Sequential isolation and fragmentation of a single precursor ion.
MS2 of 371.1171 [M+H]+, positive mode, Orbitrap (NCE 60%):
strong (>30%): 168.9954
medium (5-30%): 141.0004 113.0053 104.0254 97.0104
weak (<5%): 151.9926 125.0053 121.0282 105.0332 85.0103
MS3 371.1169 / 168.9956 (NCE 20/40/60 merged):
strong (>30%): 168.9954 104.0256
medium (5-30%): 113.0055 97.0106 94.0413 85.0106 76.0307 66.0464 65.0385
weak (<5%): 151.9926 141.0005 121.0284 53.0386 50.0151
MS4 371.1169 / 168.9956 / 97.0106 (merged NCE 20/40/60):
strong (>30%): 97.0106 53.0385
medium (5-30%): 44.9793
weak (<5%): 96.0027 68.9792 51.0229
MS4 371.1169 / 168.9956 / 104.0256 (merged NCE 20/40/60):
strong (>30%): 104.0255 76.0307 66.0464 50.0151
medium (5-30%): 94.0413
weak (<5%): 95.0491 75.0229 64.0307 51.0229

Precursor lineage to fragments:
C18H19N4O3S+, minus C11H14N4 gives C7H5O3S+, minus C2O3 gives C5H5S+
C18H19N4O3S+, minus C11H14N4 gives C7H5O3S+, minus HO2S gives C7H4O+
Q: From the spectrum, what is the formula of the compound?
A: C18H18N4O3S
Q: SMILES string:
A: CC(C)S(=O)(=O)c1ccccc1C(=O)Nc1cccc(-c2ncn[nH]2)c1
